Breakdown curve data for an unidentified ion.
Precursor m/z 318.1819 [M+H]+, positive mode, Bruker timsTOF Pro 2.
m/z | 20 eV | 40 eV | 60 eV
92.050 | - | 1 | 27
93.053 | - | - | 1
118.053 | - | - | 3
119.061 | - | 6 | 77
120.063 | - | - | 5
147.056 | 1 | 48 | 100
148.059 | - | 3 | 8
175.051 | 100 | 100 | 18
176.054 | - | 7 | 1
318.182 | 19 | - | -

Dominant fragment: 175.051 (C9H7N2O2+) at low energy, 147.056 (C8H7N2O+) at high energy.
1. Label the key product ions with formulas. 175.051 C9H7N2O2+; 147.056 C8H7N2O+; 119.061 C7H7N2+
2. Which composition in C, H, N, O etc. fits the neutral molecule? C17H23N3O3
3. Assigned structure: CC(C)COC1CCN(C(=O)c2ccc3[nH]c(=O)n(C)c3c2)C1
